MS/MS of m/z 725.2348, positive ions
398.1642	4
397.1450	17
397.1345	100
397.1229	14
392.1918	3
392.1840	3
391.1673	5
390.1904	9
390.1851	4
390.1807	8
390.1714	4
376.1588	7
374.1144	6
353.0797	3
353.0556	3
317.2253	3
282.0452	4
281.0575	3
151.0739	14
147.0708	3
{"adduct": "[2M+Na]+", "formula": "C19H17N3O4", "smiles": "c1(NC(=O)CCNC(=O)c2ccco2)cccnc1Oc1ccccc1", "name": "3-[(furan-2-yl)formamido]-N-(2-phenoxypyridin-3-yl)propanamide", "instrument": "Bruker timsTOF Pro 2", "collision_energy": "stepped 20/40/60 eV", "ccs": "252.7"}
